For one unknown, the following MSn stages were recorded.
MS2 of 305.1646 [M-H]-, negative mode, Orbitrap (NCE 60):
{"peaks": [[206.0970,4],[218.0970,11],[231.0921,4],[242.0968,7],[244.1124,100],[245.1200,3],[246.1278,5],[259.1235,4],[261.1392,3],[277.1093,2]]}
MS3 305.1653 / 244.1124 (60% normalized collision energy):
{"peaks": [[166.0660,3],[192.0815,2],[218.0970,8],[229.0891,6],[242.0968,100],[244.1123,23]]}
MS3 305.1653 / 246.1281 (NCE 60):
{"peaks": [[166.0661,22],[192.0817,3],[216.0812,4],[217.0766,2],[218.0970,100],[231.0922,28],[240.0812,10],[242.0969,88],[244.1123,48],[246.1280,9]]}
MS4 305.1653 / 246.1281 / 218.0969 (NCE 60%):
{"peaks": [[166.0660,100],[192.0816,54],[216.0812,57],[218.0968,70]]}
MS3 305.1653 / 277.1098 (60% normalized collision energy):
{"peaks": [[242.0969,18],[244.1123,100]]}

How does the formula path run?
C20H21N2O-, minus C2H7NO gives C18H14N-
C20H21N2O-, minus C2H5NO gives C18H16N-, minus C2H4 gives C16H12N-
Question: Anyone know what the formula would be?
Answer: C20H22N2O
Question: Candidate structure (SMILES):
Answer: OCCNC1CCCc2c1[nH]c1ccc(-c3ccccc3)cc21
Question: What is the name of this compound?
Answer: CASIN
